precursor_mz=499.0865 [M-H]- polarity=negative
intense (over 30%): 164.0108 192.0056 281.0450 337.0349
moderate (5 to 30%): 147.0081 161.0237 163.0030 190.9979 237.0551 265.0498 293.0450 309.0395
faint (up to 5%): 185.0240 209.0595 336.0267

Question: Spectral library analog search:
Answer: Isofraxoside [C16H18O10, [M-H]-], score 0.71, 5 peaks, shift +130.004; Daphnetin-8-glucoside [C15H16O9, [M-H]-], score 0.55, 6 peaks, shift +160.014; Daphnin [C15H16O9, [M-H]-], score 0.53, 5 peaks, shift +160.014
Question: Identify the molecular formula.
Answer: C24H20O12
Question: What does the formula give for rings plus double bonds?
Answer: 15
Question: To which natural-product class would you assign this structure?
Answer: Shikimates and Phenylpropanoids; Coumarins
Question: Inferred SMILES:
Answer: O=c1ccc2ccc(Oc3cc4cc(O)c(OC5OC(CO)C(O)C(O)C5O)cc4oc3=O)cc2o1
Question: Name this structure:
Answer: demethyldaphnoretin-7-O-glucoside
Question: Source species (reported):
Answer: Daphne oleoides
Question: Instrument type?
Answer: Orbitrap ID-X
Question: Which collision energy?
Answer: NCE 60
